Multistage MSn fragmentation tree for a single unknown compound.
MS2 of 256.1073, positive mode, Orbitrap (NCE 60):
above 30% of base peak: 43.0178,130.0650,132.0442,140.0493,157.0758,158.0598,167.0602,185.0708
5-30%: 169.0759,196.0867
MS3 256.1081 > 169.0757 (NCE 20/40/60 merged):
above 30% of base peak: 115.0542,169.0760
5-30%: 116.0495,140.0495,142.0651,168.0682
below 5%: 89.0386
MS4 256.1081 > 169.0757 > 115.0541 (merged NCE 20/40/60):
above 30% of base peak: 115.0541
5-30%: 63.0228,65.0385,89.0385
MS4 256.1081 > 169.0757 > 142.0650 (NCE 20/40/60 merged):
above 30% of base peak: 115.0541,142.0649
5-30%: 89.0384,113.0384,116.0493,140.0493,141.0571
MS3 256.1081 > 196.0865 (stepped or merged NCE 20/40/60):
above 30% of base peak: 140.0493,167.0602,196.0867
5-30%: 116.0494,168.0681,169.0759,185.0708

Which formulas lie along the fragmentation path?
C14H14N3O2+ -(C3H5NO2)-> C11H9N2+ -(C2H2N2)-> C9H7+
C14H14N3O2+ -(C3H5NO2)-> C11H9N2+ -(CHN)-> C10H8N+
C14H14N3O2+ -(C2H4O2)-> C12H10N3+
What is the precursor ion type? [M+H]+. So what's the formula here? C14H13N3O2. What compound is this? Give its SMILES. CC(=O)N1CC(C#N)C2(C1)C(=O)Nc1ccccc12.
